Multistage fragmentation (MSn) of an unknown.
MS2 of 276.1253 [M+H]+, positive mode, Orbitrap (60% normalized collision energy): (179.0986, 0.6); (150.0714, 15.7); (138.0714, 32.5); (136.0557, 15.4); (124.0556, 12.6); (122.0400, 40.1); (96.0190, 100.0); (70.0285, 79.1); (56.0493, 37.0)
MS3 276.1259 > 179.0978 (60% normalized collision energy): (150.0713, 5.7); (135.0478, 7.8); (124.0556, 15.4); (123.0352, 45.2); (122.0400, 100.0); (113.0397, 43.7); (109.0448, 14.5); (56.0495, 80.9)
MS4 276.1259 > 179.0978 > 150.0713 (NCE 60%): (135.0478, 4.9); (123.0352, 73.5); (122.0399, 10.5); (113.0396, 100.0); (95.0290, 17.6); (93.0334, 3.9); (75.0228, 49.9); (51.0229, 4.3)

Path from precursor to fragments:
C13H15FN5O+ -(C3H3N3O)-> C10H12FN2+ -(CH3N)-> C9H9FN+
Q: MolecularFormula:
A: C13H14FN5O
Q: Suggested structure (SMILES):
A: O=C(c1cn[nH]n1)N1CCN(c2ccc(F)cc2)CC1
